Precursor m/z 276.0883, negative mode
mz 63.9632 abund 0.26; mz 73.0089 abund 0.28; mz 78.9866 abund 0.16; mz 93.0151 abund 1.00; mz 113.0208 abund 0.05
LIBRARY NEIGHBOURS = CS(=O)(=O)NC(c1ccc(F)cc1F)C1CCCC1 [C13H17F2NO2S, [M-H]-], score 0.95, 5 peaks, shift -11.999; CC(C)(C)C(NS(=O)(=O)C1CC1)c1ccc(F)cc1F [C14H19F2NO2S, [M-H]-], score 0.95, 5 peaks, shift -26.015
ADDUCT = [M-H]-
CANDIDATE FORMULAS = C10H11F4N5 (+1.9 ppm), C11H16FNO6 (-2.1 ppm), C12H17F2NO2S (+2.8 ppm), C9H16ClN5O3 (+5.1 ppm), C14H16ClN3O (-9.4 ppm); 21 CHNOPSFCl formulas within 10 ppm
FORMULA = C12H17F2NO2S
RDBE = 4
SMILES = CC(C)(C)C(NS(C)(=O)=O)c1ccc(F)cc1F
NAME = N-[1-(2,4-difluorophenyl)-2,2-dimethylpropyl]methanesulfonamide
INSTRUMENT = Bruker timsTOF Pro 2
COLLISION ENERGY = 60 eV
CCS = 158.2
